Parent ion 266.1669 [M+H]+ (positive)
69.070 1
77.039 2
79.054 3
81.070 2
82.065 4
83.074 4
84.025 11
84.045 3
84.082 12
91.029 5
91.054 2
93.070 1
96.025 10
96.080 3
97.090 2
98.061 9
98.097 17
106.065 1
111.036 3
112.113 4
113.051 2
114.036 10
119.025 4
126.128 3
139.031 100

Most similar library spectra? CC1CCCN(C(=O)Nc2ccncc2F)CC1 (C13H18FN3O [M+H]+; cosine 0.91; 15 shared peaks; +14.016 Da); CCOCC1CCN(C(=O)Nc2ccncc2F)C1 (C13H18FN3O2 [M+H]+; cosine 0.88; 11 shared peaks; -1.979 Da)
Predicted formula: C14H20FN3O
Determine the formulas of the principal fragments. 139.031 C6H4FN2O+; 98.097 C6H12N+; 98.061 C5H8NO+; 96.025 C5H3FN+; 84.082 C5H10N+
Rings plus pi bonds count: 6
What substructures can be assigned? urea; pyridine; aryl fluoride
Structure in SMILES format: CCC1CCCN(C(=O)Nc2ccncc2F)CC1
MS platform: Bruker timsTOF Pro 2
CE: 60 eV
CCS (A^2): 166.1
